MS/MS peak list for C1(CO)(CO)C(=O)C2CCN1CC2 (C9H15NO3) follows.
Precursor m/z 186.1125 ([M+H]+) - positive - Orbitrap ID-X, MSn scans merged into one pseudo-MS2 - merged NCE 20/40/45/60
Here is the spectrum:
strong (>30%): 138.0914 [C8H12NO+] 186.1128 [C9H16NO3+]
medium (5-30%): 69.0699 [C5H9+] 82.0651 [C5H8N+] 110.0965 [C7H12N+] 128.0706 [C6H10NO2+] 156.1021 [C8H14NO2+]
weak (<5%): 55.0179 [C3H3O+] 55.0542 [C4H7+] 68.0494 [C4H6N+] 80.0495 [C5H6N+] 84.0808 [C5H10N+] 96.0808 [C6H10N+] 108.0808 [C7H10N+] 110.0600 [C6H8NO+] 120.0808 [C8H10N+] 168.1021 [C9H14NO2+]
